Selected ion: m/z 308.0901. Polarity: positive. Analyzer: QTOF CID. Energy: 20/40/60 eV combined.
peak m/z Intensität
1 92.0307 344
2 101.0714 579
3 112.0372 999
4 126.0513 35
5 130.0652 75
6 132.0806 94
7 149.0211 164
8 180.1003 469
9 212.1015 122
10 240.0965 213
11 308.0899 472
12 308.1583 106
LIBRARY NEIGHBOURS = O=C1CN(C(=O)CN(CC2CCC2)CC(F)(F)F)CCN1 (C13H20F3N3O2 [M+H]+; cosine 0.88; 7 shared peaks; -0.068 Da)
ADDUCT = [M+Na]+
FORMULA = C16H15NO4
SMILES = Cc1occc1C(=O)N1Cc2ccccc2CC1C(=O)O
